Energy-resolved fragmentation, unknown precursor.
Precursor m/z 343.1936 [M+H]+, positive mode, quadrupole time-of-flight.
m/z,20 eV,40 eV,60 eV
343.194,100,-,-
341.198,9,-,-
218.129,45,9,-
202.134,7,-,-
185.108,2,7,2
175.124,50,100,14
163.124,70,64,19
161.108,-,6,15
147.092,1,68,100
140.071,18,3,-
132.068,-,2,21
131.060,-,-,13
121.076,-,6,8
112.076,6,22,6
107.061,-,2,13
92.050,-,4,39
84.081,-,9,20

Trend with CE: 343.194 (C19H24FN4O+) dominant early, 147.092 (C9H11N2+) dominant late.
1. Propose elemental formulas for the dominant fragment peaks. 218.129 C12H16N3O+, 163.124 C10H15N2+, 161.108 C10H13N2+, 147.092 C9H11N2+, 132.068 C8H8N2+, 131.060 C8H7N2+, 107.061 C6H7N2+, 92.050 C6H6N+
2. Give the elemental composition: C19H23FN4O
3. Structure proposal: O=C(NCc1ccccc1F)NCc1cccnc1N1CCCCC1
